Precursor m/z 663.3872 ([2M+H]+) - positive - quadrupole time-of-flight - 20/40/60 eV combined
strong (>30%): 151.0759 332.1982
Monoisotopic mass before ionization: 331.1896. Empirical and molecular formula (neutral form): C18H25N3O3. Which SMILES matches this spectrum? c1c(CNc2nnc(CC3CCCCC3)o2)cc(OC)cc1OC.
